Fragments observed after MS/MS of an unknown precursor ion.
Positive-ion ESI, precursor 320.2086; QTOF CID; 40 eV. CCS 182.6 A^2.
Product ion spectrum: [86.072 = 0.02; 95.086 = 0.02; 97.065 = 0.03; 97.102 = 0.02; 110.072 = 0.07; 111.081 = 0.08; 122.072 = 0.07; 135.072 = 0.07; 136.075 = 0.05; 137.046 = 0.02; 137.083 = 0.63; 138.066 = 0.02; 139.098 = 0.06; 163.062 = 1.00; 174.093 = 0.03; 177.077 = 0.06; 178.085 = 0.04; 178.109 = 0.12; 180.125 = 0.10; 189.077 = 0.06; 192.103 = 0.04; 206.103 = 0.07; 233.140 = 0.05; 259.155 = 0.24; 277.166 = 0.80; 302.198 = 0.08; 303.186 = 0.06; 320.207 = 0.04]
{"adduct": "[M+H]+", "formula": "C16H25N5O2", "groups": "amide; secondary amine; aniline nitrogen; piperazine; pyrimidine", "smiles": "CC1CC(CC(=O)Nc2cnc(N3CCNCC3)nc2)C(C)O1"}
